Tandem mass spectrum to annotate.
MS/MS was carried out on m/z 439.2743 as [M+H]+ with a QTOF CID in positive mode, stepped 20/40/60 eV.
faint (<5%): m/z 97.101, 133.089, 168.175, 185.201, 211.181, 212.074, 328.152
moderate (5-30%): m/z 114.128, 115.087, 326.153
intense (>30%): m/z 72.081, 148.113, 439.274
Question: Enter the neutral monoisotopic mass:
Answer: 438.2665
Question: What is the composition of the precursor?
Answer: C22H39N4O3S+
Question: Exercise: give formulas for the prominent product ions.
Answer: 326.153 C15H24N3O3S+, 148.113 C10H14N+, 115.087 C5H11N2O+, 114.128 C7H16N+, 72.081 C4H10N+
Question: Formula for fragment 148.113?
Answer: C10H14N+
Question: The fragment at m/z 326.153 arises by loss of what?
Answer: C7H15N
Question: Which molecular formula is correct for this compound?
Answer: C22H38N4O3S
Question: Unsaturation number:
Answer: 6
Question: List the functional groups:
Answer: tertiary amine, sulfonamide, urea, benzene ring, piperidine
Question: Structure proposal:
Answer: CC(C)(CNC(=O)NC(C)c1ccc(S(=O)(=O)N(C)C)cc1)N1CC(C)CC(C)C1
